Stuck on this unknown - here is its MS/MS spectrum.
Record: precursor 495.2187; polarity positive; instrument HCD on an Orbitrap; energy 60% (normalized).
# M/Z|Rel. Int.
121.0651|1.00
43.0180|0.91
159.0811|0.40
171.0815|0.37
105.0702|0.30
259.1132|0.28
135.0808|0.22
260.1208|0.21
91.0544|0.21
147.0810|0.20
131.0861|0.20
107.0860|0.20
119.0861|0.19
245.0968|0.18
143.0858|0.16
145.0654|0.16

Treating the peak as [M+H]+ leaves a neutral of 495.2187 - 1.0073 = 494.2114 Da.
Against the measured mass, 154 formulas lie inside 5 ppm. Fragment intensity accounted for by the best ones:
C20H25F3N10O2 0.0 ppm, 100%
C15H31N10O7P -0.1 ppm, 100%
C26H32F2O7 -0.4 ppm, 100%
C22H28F6N4O2 -0.4 ppm, 100%
Fragment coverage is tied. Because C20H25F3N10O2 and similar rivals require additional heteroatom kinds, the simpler C26H32F2O7 is chosen (-0.4 ppm; RDBE 10).
MS2 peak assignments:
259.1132 C16H16FO2+, loss of C10H17FO5
135.0808 C9H11O+, loss of C17H22F2O6
121.0651 C8H9O+, loss of C18H24F2O6
105.0702 C8H9+, loss of C18H24F2O7
43.0180 C2H3O+, loss of C24H30F2O6
Chemical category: Steroids and steroid derivatives / Pregnane steroids
Spectrum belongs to Diflorasone diacetate (C26H32F2O7); structure given as CC(=O)OCC(=O)C1(OC(C)=O)C(C)CC2C3CC(F)C4=CC(=O)C=CC4(C)C3(F)C(O)CC21C.
